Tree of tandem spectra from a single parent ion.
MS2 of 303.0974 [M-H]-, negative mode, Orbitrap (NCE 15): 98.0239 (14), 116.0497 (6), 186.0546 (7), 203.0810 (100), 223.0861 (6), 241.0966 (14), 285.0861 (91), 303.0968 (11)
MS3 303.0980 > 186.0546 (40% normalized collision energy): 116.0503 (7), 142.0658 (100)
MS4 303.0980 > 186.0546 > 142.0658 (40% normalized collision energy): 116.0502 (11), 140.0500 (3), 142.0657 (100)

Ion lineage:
C15H15N2O5- -(C4H7NO3)-> C11H8NO2- -(CO2)-> C10H8N-
Which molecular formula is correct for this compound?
C15H16N2O5
To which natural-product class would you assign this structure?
Amino acids and Peptides > Small peptides > Dipeptides
So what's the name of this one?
N-(3-carboxypropanoyl)tryptophan
Deduced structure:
O=C(O)CCC(=O)NC(Cc1c[nH]c2ccccc12)C(=O)O
What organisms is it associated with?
Glycine max
